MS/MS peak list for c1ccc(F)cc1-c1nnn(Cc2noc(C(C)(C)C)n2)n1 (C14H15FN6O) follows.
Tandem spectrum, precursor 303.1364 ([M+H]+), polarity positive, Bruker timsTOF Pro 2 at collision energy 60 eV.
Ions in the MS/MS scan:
up to 5%	77.0390 [C6H5+] 93.0576 102.0342 107.0306 109.0893 121.0334
5 to 30%	74.0156 75.0235 [C6H3+] 94.0660 95.0608 [C5H7N2+] 108.0803
over 30%	95.0295 [C6H4F+] 122.0407
